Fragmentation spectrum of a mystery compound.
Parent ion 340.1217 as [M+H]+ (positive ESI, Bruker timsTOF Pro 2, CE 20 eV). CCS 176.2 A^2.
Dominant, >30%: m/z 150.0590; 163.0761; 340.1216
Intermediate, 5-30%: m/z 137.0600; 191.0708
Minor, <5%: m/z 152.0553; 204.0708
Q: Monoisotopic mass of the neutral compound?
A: 339.1140
Q: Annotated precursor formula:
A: C16H22NO5S+
Q: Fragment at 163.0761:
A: C10H11O2+
Q: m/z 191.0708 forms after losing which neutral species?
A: C5H11NO2S
Q: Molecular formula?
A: C16H21NO5S
Q: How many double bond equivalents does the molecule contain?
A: 7
Q: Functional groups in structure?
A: amide; sulfone; methoxy; benzene ring; pyrrolidine
Q: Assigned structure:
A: COc1ccc2c(c1)OCC(C(=O)N1CCC(S(C)(=O)=O)C1)C2
